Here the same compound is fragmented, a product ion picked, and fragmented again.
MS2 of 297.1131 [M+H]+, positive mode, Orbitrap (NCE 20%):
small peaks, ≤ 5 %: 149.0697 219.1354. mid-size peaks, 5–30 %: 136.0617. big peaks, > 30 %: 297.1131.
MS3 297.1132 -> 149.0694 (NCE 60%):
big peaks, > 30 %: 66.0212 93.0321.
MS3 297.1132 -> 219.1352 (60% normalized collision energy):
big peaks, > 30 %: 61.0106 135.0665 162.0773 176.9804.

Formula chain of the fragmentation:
C11H17N6O2S+ -(C5H10NO2S)-> C6H7N5+
C11H17N6O2S+ -(CH2O2S)-> C10H15N6+
FORMULA	C11H16N6O2S
SMILES	CC1CN(c2ncnc3nc[nH]c23)CCN1S(C)(=O)=O
